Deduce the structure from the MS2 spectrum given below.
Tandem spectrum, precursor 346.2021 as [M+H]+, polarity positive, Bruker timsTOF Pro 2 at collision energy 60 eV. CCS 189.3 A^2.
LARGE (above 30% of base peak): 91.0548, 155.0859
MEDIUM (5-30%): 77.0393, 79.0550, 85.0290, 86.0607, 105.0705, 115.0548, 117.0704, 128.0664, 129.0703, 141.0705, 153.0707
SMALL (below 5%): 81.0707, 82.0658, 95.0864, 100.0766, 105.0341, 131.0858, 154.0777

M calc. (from [M+H]+): 346.2021 - 1.0073 = 345.1948 Da
Even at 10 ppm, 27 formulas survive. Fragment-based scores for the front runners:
C20H27NO4 +2.4 ppm, 97%
C18H24FN5O -4.8 ppm, 94%
C21H28FNS +6.3 ppm, 87%
Parsimony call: C20H27NO4 (+2.4 ppm, RDBE 8) beats C18H24FN5O, which covers the fragments equally but needs more heteroatom kinds.
Consistent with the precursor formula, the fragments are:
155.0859 C12H11+, loss of C8H17NO4
129.0703 C10H9+, loss of C10H19NO4
117.0704 C9H9+, loss of C11H19NO4
115.0548 C9H7+, loss of C11H21NO4
105.0705 C8H9+, loss of C12H19NO4
91.0548 C7H7+, loss of C13H21NO4; benzyl/tropylium
86.0607 C4H8NO+, loss of C16H20O3
79.0550 C6H7+, loss of C14H21NO4
77.0393 C6H5+, loss of C14H23NO4; phenyl
Cleaved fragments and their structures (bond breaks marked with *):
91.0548 *C(*)c1ccccc1
86.0607 *C1CN(*)CCO1
79.0550 *c1ccccc1
77.0393 *c1ccccc1
Record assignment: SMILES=O=C(O)CC1CN(C(=O)CC2CCC(c3ccccc3)CC2)CCO1; formula=C20H27NO4
Caveat: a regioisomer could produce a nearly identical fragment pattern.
